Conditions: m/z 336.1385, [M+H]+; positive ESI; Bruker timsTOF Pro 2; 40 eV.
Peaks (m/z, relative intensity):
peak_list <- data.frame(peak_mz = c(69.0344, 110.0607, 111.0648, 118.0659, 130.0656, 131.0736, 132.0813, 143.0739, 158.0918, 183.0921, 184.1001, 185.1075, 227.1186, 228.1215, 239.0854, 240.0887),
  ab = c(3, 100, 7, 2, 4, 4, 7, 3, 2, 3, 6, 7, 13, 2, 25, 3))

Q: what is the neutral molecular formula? C16H21N3O3S. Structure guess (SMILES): CCNS(=O)(=O)c1ccc2c(c1)N(Cc1nc(C)c(C)o1)CC2.
